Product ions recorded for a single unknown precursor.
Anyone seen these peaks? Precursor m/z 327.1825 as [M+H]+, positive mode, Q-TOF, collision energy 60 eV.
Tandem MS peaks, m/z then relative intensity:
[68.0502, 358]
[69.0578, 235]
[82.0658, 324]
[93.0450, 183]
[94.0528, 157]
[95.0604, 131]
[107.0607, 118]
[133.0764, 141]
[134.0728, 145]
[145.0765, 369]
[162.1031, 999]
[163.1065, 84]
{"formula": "C18H22N4O2", "smiles": "COc1ccc(C)cc1NC(=O)C1CCCN1Cc1ncccn1", "name": "N-(2-methoxy-5-methylphenyl)-1-[(pyrimidin-2-yl)methyl]pyrrolidine-2-carboxamide"}
